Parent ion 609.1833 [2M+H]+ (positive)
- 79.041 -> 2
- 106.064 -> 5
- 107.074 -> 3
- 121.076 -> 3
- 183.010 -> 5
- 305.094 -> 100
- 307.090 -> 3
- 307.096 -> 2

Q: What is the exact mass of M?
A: 304.0882
Q: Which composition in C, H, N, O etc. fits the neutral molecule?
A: C15H16N2O3S
Q: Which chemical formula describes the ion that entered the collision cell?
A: C30H33N4O6S2+
Q: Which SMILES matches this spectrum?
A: CC(NS(=O)(=O)c1ccc2c(c1)CCO2)c1cccnc1
Q: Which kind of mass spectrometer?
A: Bruker timsTOF Pro 2
Q: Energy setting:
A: 20/40/60 eV combined
